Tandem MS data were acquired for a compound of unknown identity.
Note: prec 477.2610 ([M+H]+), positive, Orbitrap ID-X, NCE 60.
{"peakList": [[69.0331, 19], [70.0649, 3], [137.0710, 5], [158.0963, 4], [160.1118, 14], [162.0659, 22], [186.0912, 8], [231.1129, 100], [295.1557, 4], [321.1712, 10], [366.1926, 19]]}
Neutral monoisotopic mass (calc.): 476.2536. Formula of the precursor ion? C26H33N6O3+. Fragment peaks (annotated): 366.1926 C20H24N5O2+; 231.1129 C13H15N2O2+; 162.0659 C8H8N3O+; 160.1118 C11H14N+; 69.0331 C4H5O+. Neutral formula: C26H32N6O3. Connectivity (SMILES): NC(=O)C1CCCN(c2ccc(C(=O)Nc3ccc(N4CCN(C(=O)C5CC5)CC4)nc3)cc2)C1.
